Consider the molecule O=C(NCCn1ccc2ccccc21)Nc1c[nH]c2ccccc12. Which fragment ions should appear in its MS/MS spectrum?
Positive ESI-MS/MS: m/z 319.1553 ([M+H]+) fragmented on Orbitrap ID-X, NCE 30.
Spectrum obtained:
44.0492[5] <C2H6N+>
118.0646[5] <C8H8N+>
133.0755[57] <C8H9N2+>
135.0549[7]
144.0802[22] <C10H10N+>
159.0547[47] <C9H7N2O+>
159.0911[5] <C10H11N2+>
161.1069[29] <C10H13N2+>
187.0862[17] <C11H11N2O+>
202.0971[100] <C11H12N3O+>
209.0830[2]
319.1552[16] <C19H19N4O+>
